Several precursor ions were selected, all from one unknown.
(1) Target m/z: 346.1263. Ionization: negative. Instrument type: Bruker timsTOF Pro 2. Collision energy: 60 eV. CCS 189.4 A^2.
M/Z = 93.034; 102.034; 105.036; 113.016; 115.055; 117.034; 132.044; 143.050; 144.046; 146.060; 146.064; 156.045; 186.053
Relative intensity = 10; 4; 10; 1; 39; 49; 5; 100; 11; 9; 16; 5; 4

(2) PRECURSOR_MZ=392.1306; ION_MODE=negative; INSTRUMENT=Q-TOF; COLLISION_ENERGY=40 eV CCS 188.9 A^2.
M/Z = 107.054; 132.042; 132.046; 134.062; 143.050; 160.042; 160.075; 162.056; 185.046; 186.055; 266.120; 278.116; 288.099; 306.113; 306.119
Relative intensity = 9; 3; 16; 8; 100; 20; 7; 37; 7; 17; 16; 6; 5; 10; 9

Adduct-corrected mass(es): 347.1336 from 346.1263 as [M-H]-; 347.1324 from 392.1306 as [M+HCOO]-.
{"formula": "C19H19F2NO3", "fragments": "from the [M+HCOO]- precursor, 306.113 C19H16NO3-; 186.055 C11H8NO2-; 162.056 C9H8NO2-; 143.050 C10H7O-; 132.046 C5H7FNO2-", "smiles": "O=C(NCc1cccc(CO)c1)C1Cc2ccccc2OC1C(F)F", "name": "rac-(2R,3R)-2-(difluoromethyl)-N-{[3-(hydroxymethyl)phenyl]methyl}-3,4-dihydro-2H-1-benzopyran-3-carboxamide"}
